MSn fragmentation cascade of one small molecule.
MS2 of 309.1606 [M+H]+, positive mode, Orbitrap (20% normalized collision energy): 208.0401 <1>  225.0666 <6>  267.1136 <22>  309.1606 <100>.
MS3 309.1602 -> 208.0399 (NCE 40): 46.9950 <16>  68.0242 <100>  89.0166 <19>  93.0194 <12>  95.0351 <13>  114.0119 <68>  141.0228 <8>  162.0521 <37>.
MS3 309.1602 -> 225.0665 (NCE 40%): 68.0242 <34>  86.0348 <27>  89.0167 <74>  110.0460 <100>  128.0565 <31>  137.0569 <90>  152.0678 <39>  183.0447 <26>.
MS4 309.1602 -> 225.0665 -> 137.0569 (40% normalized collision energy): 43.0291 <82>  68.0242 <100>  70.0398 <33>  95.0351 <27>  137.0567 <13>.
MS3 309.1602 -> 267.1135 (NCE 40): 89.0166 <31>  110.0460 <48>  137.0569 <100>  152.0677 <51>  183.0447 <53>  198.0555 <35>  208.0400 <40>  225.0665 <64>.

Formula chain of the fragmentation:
C12H21N8S+ -(C6H15N)-> C6H6N7S+
C12H21N8S+ -(C6H12)-> C6H9N8S+
C12H21N8S+ -(C3H6)-> C9H15N8S+
Formula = C12H20N8S
Smiles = CSc1ncn(-c2nc(NC(C)C)nc(NC(C)C)n2)n1
Name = 6-[3-(METHYLSULFANYL)-1H-1,2,4-TRIAZOL-1-YL]-N2,N4-BIS(PROPAN-2-YL)-1,3,5-TRIAZINE-2,4-DIAMINE
